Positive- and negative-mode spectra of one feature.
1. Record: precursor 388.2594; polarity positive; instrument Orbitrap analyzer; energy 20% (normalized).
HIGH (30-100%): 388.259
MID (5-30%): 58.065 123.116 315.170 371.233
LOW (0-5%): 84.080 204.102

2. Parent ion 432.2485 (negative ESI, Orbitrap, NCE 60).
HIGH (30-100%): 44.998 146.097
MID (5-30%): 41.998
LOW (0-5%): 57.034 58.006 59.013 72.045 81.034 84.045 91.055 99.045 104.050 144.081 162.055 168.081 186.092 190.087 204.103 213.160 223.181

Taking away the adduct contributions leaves 387.2521 from 388.2594 as [M+H]+; 387.2503 from 432.2485 as [M+HCOO]-.
{"formula": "C22H33N3O3", "fragments": "from the [M+H]+ precursor, 371.233 C22H31N2O3+; 315.170 C18H23N2O3+; 204.102 C12H14NO2+; 123.116 C9H15+; 58.065 C3H8N+", "smiles": "CC1OCC(=O)N(Cc2ccccc2)C1C(=O)NC1CC(C)(C)NC(C)(C)C1"}
